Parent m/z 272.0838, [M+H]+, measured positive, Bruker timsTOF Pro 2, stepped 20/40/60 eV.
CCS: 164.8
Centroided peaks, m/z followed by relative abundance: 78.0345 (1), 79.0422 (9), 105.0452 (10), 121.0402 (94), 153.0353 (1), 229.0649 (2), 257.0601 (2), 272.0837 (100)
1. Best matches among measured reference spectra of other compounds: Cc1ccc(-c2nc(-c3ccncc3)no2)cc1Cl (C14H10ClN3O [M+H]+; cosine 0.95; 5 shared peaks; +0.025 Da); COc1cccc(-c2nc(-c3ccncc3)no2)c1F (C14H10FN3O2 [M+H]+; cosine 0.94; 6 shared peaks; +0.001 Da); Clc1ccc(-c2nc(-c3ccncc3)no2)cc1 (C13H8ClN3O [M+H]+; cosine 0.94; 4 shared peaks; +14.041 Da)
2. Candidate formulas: C9H13F4N3S (-0.4 ppm), C8H18ClN3O3S (+2.9 ppm), C14H10FN3O2 (+3.0 ppm), C11H14ClF4N (+5.3 ppm), C9H19ClNO4P (+9.2 ppm); 26 CHNOPSFCl formulas within 10 ppm
3. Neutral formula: C14H10FN3O2
4. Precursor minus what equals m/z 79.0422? C9H6FN2O2
5. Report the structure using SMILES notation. COc1ccc(-c2nc(-c3ccncc3)no2)c(F)c1
